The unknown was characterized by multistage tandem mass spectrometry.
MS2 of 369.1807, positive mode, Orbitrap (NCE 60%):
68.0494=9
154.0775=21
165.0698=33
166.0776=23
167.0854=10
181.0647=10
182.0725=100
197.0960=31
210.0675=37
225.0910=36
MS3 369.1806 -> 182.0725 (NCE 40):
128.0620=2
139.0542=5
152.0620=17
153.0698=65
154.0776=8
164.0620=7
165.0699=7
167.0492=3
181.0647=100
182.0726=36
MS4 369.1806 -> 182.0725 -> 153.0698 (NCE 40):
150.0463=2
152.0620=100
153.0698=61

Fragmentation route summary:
C21H25N2O4+ -(C8H15N2O3)-> C13H10O+ -(CHO)-> C12H9+
{"adduct": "[M+H]+", "formula": "C21H24N2O4", "smiles": "COc1ccc(-c2ccccc2C)c(C(=O)N2CC(O)C(CC(N)=O)C2)c1"}
